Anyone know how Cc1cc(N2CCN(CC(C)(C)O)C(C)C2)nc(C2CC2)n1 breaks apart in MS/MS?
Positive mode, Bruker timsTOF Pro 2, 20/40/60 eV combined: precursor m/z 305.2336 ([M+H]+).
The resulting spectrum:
133.077 61 <C8H9N2+>
135.092 73 <C8H11N2+>
162.103 231 <C9H12N3+>
163.112 66
176.119 156 <C10H14N3+>
190.134 99 <C11H16N3+>
305.234 1000 <C17H29N4O+>
